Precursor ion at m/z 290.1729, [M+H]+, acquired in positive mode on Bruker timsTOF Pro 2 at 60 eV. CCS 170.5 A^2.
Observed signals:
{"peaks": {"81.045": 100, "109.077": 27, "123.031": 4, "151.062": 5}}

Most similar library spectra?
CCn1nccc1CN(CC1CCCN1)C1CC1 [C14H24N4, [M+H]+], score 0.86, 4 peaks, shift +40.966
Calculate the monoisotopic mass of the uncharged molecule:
289.1651
Formula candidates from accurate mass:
C13H19N7O (+1.8 ppm), C12H24ClN5O (-4.5 ppm), C10H23N7OS (-9.9 ppm); 15 CHNOPSFCl formulas within 10 ppm
Neutral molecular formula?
C13H19N7O
Which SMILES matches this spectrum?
CCn1cc(CN(C)C(=O)c2nc3n(n2)CCCN3)cn1
Give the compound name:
N-[(1-ethyl-1H-pyrazol-4-yl)methyl]-N-methyl-4H,5H,6H,7H-[1,2,4]triazolo[1,5-a]pyrimidine-2-carboxamide
